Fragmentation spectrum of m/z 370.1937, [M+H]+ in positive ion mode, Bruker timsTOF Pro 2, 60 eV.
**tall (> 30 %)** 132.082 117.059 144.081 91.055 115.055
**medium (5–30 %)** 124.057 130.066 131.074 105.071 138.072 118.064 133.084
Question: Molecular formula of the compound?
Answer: C21H24FN3O2
Question: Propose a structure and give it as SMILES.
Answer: O=C1C(Nc2ccccc2CN2CCOCC2)CCN1c1ccccc1F
